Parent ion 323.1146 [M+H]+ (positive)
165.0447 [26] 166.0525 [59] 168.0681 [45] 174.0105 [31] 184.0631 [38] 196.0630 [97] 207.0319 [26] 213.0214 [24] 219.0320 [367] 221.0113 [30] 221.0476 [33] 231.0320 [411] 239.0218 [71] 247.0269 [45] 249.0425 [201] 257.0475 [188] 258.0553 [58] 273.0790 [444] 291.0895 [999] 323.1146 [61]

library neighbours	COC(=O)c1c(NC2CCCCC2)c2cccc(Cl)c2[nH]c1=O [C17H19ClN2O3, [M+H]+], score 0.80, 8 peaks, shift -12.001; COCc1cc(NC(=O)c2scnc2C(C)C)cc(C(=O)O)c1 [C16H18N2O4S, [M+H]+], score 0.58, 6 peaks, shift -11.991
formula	C16H19ClN2O3
precursor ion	C16H20ClN2O3+
fragments	291.0895 C15H16ClN2O2+; 273.0790 C15H14ClN2O+; 257.0475 C14H10ClN2O+; 249.0425 C12H10ClN2O2+; 239.0218 C10H8ClN2O3+; 231.0320 C12H8ClN2O+; 219.0320 C11H8ClN2O+; 196.0630 C12H8N2O+
neutral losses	CH4O (methanol) to 291.0895
smiles	COC(=O)c1c(NCCC(C)C)c2cccc(Cl)c2[nH]c1=O
name	METHYL 8-CHLORO-4-[(3-METHYLBUTYL)AMINO]-2-OXO-1,2-DIHYDROQUINOLINE-3-CARBOXYLATE
instrument	Orbitrap ID-X, MSn scans merged into one pseudo-MS2
collision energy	stepped or merged NCE 20/30/40/60
